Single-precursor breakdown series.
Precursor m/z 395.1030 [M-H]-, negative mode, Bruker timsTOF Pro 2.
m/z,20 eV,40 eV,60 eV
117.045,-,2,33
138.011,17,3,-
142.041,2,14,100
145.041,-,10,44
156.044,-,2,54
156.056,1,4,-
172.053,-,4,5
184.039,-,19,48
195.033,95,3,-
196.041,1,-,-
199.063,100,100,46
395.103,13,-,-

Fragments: 199.063 C10H7N4O-, 195.033 C9H8ClN2O-, 145.041 C8H5N2O-, 138.011 C7H5ClN-, 117.045 C7H5N2-
Formula: C19H17ClN6O2
Smiles: CNC(=O)c1ccc(NCc2nnc3n(C)c(=O)c4ccccc4n23)cc1Cl
